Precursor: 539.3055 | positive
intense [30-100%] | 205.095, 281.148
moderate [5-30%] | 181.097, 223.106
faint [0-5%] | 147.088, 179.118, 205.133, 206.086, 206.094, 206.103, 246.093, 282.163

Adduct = [2M+Na]+
Neutral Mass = 258.1580
Formula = C12H22N2O4
Fragments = 281.148 C12H22N2NaO4+, 223.106 C9H16N2NaO3+, 205.095 C9H14N2NaO2+, 181.097 C9H13N2O2+
Rdbe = 3
Smiles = COCC1(C(N)=O)CCCN1C(=O)CC(C)(C)O
Name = 1-(3-hydroxy-3-methylbutanoyl)-2-(methoxymethyl)pyrrolidine-2-carboxamide
Instrument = Bruker timsTOF Pro 2
Collision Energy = 60 eV
Ccs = 223.5
